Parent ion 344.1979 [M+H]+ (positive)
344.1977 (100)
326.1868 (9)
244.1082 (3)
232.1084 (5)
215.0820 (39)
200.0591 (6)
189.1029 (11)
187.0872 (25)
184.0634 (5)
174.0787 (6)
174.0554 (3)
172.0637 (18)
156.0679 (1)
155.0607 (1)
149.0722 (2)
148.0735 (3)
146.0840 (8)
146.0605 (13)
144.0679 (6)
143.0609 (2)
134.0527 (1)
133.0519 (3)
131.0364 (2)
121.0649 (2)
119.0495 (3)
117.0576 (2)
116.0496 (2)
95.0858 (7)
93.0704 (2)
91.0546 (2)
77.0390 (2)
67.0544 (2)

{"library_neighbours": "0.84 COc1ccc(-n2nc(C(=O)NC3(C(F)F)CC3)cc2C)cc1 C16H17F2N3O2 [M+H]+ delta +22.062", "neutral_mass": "343.1896", "formula": "C19H25N3O3", "precursor_ion": "C19H26N3O3+", "fragments": "215.0820 C12H11N2O2+, 187.0872 C11H11N2O+, 172.0637 C10H8N2O+", "smiles": "COc1ccc(-n2nc(C(=O)NCC3(O)CCCC3C)cc2C)cc1", "instrument": "Bruker timsTOF Pro 2", "collision_energy": "stepped 20/40/60 eV", "ccs": "188.3"}
